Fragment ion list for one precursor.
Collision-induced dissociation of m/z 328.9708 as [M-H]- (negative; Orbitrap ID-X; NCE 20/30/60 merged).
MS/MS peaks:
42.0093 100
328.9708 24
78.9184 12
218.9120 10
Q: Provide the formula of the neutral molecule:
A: C10H11BrN4O2S
Q: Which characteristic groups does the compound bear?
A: sulfone; benzene ring; aryl bromide
Q: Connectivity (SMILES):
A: CC(c1nnnn1C)S(=O)(=O)c1ccc(Br)cc1
